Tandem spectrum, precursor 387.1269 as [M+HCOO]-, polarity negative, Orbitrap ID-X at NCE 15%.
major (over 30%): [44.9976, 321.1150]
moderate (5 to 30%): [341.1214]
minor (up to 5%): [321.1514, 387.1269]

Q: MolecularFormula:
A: C18H16F2N4O
Q: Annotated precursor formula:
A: C19H17F2N4O3-
Q: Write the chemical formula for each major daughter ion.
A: 341.1214 C18H15F2N4O-; 321.1150 C18H14FN4O-
Q: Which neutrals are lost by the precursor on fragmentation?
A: CH2O2 (formic acid from the adduct) to 341.1214
Q: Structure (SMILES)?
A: Cn1cc(-c2cc(CNC(=O)Cc3ccc(F)cc3F)ccn2)cn1
